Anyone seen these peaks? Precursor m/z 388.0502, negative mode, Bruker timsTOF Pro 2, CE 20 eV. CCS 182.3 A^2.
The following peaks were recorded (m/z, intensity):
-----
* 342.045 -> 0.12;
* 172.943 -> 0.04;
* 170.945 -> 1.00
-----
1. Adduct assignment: [M+HCOO]-
2. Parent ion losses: CH2O2 (formic acid from the adduct) to 342.045
3. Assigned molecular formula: C13H18BrN3O3
4. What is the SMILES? CNC(=O)NCC(=O)NCC(C)Oc1ccccc1Br
